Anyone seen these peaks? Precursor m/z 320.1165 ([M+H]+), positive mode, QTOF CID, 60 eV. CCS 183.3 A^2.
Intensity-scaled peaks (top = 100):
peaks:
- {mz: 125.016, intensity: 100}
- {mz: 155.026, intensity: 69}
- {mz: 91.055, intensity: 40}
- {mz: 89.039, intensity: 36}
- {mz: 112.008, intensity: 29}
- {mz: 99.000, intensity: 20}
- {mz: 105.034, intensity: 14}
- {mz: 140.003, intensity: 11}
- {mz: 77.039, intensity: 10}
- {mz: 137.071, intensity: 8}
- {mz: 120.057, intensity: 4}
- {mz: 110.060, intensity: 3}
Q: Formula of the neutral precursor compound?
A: C16H18ClN3O2
Q: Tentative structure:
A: COc1ccc(Cl)c(Cn2cnc3c(c2=O)CCNCC3)c1
